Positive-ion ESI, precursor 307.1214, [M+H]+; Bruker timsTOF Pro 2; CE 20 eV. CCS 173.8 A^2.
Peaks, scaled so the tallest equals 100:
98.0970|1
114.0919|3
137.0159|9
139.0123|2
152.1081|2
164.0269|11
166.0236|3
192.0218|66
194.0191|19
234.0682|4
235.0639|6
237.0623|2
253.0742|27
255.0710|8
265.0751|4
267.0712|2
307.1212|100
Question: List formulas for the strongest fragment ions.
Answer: 265.0751 C13H14ClN2O2+; 253.0742 C12H14ClN2O2+; 235.0639 C12H12ClN2O+; 234.0682 C13H13ClNO+; 192.0218 C10H7ClNO+; 164.0269 C9H7ClN+
Question: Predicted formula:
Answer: C16H19ClN2O2
Question: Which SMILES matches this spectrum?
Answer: c1ccc(-c2nc(CN(CCO)CC3CC3)co2)cc1Cl
